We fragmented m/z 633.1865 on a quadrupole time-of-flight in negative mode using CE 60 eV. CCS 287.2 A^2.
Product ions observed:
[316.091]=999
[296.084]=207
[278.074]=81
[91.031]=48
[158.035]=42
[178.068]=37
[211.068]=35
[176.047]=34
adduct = [2M-H]-
formula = C16H13F2N3O2
fragments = 316.091 C16H12F2N3O2-, 296.084 C16H11FN3O2-, 278.074 C16H9FN3O-, 176.047 C8H6N3O2-
smiles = N#Cc1cc(C(=O)N2CC(O)CC2c2cc(F)ccc2F)c[nH]1
